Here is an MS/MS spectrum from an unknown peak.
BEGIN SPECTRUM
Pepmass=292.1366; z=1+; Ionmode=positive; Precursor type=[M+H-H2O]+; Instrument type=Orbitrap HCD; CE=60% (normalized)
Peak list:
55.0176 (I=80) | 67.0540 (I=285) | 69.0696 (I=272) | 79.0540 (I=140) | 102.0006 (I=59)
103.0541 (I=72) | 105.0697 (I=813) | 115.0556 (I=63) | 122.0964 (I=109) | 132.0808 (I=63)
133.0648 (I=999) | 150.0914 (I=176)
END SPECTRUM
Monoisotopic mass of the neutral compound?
309.1399
Formula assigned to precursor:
C16H22NO2S+
Key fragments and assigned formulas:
150.0914 C9H12NO+, 133.0648 C9H9O+, 122.0964 C8H12N+, 105.0697 C8H9+, 79.0540 C6H7+, 69.0696 C5H9+, 67.0540 C5H7+, 55.0176 C3H3O+
Determine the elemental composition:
C16H23NO3S
What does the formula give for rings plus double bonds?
6
Predicted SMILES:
O=C(CSC1CCCC1)NCC1(O)CCCc2occc21
